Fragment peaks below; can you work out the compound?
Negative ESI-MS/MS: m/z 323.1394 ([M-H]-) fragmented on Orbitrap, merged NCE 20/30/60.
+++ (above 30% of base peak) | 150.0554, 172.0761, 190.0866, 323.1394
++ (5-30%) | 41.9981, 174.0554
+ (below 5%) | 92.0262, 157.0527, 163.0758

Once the [M-H]- adduct is accounted for, M = 323.1394 + 1.0073 = 324.1467 Da.
Filtering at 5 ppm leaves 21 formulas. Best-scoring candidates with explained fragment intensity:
C13H21N6O2P +1.0 ppm, 100%
C9H18F2N8O3 -1.0 ppm, 100%
C19H20N2O3 -2.2 ppm, 100%
Candidate C19H20N2O3 preferred (-2.2 ppm, RDBE 11); candidates such as C13H21N6O2P achieve the same coverage only with more heteroatom kinds.
MS2 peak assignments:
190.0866 C11H12NO2-, loss of C8H7NO
174.0554 C10H8NO2-, loss of C9H11NO
172.0761 C11H10NO-, loss of C8H9NO2
150.0554 C8H8NO2-, loss of C11H11NO
41.9981 CNO-, loss of C18H19NO2; cyanate
Parts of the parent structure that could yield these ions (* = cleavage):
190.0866 *CCC(*)NC(=O)c1cccc(OC)c1
174.0554 *CC(*)NC(=O)c1cccc(OC)c1
172.0761 *C1CCC(=O)NC1c1ccccc1
150.0554 *NC(=O)c1cccc(OC)c1
Top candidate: rac-3-methoxy-N-[(2R,3S)-6-oxo-2-phenylpiperidin-3-yl]benzamide, C19H20N2O3, SMILES c1ccc(C2NC(=O)CCC2NC(=O)c2cccc(OC)c2)cc1
Stereochemistry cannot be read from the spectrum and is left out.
